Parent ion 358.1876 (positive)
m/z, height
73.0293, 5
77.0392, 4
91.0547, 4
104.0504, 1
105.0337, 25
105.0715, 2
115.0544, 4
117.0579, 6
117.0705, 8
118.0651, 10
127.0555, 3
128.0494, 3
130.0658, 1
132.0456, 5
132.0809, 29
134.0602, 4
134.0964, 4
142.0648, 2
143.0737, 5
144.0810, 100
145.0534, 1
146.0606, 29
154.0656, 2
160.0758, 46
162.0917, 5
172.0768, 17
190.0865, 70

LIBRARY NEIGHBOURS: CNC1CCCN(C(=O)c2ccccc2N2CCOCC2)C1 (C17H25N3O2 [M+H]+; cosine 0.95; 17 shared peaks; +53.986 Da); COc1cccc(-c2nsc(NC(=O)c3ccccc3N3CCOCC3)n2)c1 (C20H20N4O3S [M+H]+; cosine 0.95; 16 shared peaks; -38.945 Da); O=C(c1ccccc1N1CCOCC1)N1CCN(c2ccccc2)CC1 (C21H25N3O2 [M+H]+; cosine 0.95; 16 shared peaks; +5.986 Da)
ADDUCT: [M+H]+
NEUTRAL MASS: 357.1801
FORMULA: C18H23N5O3
NAME: 2-(3-methyl-1H-1,2,4-triazol-5-yl)-4-[2-(morpholin-4-yl)benzoyl]morpholine
SMILES: Cc1n[nH]c(C2CN(C(=O)c3ccccc3N3CCOCC3)CCO2)n1
INSTRUMENT: Bruker timsTOF Pro 2
COLLISION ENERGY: 40 eV
CCS: 176.8
